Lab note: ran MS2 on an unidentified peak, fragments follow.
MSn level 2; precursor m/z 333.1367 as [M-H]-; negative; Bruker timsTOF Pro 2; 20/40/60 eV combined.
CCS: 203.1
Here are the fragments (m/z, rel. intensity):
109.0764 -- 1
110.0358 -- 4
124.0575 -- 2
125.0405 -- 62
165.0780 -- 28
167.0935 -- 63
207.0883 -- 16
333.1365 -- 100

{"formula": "C16H19FN4O3", "smiles": "Cc1ccc(F)c(OCC(=O)N2CCC(c3nc(=O)[nH][nH]3)CC2)c1"}
